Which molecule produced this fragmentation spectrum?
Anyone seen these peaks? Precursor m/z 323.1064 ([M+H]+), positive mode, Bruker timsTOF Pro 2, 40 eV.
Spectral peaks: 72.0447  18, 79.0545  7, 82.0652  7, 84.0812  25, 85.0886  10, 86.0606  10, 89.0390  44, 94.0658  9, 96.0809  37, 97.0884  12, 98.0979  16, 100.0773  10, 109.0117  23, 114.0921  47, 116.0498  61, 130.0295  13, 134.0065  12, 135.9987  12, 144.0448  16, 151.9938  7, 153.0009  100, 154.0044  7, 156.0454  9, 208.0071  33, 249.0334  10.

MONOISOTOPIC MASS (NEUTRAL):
322.0987
Annotate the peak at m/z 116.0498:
C8H6N+
What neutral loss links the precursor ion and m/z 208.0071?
C6H13NO
Formula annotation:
C15H18N2O4S
Tentative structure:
O=S(=O)(c1ccccc1-c1ccno1)N1CCCC(CO)C1
